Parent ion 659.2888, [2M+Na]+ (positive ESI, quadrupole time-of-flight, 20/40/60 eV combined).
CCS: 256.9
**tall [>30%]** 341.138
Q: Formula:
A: C16H19FN4O2
